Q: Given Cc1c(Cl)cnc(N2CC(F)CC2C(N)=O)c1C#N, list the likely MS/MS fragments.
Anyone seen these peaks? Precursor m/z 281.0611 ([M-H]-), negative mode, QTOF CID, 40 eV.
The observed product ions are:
+++ (over 30%) | 166.018 [C7H5ClN3-]	218.050 [C11H9ClN3-]	216.033 [C11H7ClN3-]
++ (5 to 30%) | 182.073	191.038 [C10H8ClN2-]	180.057 [C11H6N3-]	190.019	130.041 [C7H4N3-]	218.012 [C10H5ClN3O-]	178.017 [C8H5ClN3-]	103.030 [C6H3N2-]
+ (up to 5%) | 129.033	206.013 [C9H5ClN3O-]	192.033 [C9H7ClN3-]	176.004	153.032
